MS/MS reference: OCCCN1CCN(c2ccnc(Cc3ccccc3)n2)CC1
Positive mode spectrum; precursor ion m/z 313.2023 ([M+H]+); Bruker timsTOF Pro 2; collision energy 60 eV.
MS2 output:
69.0451 23
91.0550 100 C7H7+
95.0608 30 C5H7N2+
121.0773 15
144.0818 12
169.0772 67 C11H9N2+
171.0923 38 C11H11N2+
183.0934 18 C12H11N2+
185.1082 38
198.1035 56 C12H12N3+
212.1190 58 C13H14N3+
CCS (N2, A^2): 185.1
